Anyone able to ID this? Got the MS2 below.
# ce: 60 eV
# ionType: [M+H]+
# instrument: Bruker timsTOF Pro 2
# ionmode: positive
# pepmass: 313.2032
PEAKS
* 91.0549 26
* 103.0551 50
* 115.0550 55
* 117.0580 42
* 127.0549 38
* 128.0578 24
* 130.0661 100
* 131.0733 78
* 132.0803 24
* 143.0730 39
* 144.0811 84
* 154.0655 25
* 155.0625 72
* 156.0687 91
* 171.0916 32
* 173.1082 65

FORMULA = C18H24N4O
SMILES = Cc1ccc(C(=O)NC2(C)CCNCC2)cc1-c1cnn(C)c1
